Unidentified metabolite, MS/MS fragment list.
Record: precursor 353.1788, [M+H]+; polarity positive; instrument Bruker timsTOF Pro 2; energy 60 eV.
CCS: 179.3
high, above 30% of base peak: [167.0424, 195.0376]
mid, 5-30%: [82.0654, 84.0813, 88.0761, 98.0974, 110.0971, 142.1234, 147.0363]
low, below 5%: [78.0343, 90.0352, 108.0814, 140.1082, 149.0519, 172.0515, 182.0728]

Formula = C17H22F2N4O2
Smiles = COCCN1CCC(NC(=O)c2c(C(F)F)nc3ccccn23)CC1
